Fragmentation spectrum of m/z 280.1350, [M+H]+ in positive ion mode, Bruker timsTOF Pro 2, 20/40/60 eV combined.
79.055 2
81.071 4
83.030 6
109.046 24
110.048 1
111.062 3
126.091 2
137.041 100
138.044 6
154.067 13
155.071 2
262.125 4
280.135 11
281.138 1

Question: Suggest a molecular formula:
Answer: C15H18FNO3
Question: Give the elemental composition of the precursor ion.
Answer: C15H19FNO3+
Question: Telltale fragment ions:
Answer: 109.046 = fluorobenzyl
Question: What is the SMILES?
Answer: c1(C(=O)NC2CCC(C(=O)O)CC2)cc(C)ccc1F
